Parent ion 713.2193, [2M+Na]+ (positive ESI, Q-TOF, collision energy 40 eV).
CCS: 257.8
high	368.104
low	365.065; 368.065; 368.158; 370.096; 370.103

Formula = C17H19N3O3S
Precursor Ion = C34H38N6NaO6S2+
Fragments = 368.104 C17H19N3NaO3S+
